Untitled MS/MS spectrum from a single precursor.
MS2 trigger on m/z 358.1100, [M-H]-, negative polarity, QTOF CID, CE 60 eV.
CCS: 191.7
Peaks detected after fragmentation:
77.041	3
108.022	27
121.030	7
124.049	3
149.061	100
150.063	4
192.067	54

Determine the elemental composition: C19H18FNO5. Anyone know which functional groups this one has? carboxylic acid, amide, benzene ring, aryl fluoride. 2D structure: OC(=O)C(CNC(=O)c1ccc2c(c1)OCCCO2)c1ccc(F)cc1.
